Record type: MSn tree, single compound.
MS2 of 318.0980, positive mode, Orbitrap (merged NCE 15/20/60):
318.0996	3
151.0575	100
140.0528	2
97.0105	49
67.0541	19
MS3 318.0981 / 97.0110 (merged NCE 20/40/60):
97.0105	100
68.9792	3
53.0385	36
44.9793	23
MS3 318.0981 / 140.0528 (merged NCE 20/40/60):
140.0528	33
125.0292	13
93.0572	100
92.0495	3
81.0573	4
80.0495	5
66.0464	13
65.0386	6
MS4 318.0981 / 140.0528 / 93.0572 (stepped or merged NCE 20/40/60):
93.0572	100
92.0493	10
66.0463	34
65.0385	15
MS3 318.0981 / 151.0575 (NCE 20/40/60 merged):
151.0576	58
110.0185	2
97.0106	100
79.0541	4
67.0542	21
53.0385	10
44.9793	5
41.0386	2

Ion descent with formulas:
C17H20NOS2+, minus C12H15NOS gives C5H5S+
C17H20NOS2+, minus C10H10OS gives C7H10NS+, minus CH3S gives C6H7N+
C17H20NOS2+, minus C8H9NOS gives C9H11S+
ADDUCT	[M+H]+
FORMULA	C17H19NOS2
SMILES	CSc1ccccc1NC(=O)C1(c2cccs2)CCCC1
